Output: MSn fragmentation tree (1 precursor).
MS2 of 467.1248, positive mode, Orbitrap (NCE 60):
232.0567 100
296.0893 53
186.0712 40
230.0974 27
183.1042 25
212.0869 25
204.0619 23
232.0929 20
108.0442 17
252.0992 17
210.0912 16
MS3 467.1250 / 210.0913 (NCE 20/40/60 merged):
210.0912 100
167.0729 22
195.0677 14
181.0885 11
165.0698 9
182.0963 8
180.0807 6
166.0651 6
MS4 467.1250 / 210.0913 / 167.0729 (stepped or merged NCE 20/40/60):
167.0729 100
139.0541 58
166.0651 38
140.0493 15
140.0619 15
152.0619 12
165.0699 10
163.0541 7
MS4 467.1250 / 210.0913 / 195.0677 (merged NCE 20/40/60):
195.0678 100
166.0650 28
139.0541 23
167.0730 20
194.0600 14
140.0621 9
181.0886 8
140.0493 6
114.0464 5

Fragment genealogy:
C22H22F3N2O4S+, minus C8H10F3NO3S gives C14H12NO+, minus C2H3O gives C12H9N+
C22H22F3N2O4S+, minus C8H10F3NO3S gives C14H12NO+, minus CH3 gives C13H9NO+
1. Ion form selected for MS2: [M+H]+
2. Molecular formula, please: C22H21F3N2O4S
3. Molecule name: Esaxerenone
4. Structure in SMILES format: Cc1c(C(=O)Nc2ccc(S(C)(=O)=O)cc2)cn(CCO)c1-c1ccccc1C(F)(F)F
